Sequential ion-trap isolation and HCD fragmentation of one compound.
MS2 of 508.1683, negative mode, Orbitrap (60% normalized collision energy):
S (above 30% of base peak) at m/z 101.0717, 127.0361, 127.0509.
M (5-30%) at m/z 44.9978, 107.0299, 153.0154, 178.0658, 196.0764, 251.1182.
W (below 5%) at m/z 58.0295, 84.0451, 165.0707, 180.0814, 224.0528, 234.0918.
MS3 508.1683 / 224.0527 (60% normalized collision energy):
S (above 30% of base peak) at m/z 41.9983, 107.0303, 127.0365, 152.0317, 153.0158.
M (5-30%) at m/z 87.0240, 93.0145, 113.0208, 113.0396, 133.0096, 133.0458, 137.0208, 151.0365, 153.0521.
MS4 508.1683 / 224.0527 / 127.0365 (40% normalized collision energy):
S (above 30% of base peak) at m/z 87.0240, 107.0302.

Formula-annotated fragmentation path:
C27H24F2N3O5-, minus C16H16N2O3 gives C11H8F2NO2-, minus C4H3NO2 gives C7H5F2-
ADDUCT	[M+HCOO]-
FORMULA	C26H23F2N3O3
SMILES	CC(NC(=O)Cc1cc(F)cc(F)c1)C(=O)NC1C(=O)N(C)c2ccccc2-c2ccccc21
